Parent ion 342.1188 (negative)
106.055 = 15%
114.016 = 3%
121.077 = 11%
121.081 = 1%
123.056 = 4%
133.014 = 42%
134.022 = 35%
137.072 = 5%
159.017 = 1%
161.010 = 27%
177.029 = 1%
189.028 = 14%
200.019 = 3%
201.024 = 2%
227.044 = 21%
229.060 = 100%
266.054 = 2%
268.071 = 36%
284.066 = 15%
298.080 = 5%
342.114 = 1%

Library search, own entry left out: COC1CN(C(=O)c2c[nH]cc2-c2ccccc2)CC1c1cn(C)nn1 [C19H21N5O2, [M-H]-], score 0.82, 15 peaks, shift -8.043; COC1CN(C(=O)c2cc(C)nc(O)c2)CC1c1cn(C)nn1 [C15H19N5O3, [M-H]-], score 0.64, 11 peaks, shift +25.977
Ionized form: [M-H]-
Give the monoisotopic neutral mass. 343.1256
MolecularFormula: C14H16F3N5O2
For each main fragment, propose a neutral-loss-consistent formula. 229.060 C10H8F3N2O-; 227.044 C10H6F3N2O-; 189.028 C7H4F3N2O-; 134.022 C5H3F3N-; 121.077 C7H9N2-
Compound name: 4-[(3S,4S)-4-methoxy-1-[5-(trifluoromethyl)-1H-pyrrole-3-carbonyl]pyrrolidin-3-yl]-1-methyl-1H-1,2,3-triazole
Tentative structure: COC1CN(C(=O)c2c[nH]c(C(F)(F)F)c2)CC1c1cn(C)nn1
MS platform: Bruker timsTOF Pro 2
Energy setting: 40 eV
CCS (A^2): 172.8
